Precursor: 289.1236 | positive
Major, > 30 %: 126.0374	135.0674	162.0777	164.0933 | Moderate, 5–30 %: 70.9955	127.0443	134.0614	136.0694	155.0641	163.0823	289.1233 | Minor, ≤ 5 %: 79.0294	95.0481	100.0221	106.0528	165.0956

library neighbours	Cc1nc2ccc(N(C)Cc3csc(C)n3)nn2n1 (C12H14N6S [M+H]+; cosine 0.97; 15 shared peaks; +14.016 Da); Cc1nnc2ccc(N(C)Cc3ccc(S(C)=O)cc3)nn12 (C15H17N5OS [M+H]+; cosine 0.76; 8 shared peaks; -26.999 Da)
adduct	[M+H]+
neutral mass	288.1157
candidate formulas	C13H16N6S (+2.1 ppm), C15H17ClN4 (+7.5 ppm), C7H21ClN6O2S (+9.7 ppm); 36 CHNOPSFCl formulas within 10 ppm
formula	C13H16N6S
fragments	164.0933 C7H10N5+; 162.0777 C7H8N5+; 135.0674 C6H7N4+
smiles	CCc1nc(CN(C)c2ccc3nc(C)nn3n2)cs1
instrument	Bruker timsTOF Pro 2
collision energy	40 eV
ccs	168.5
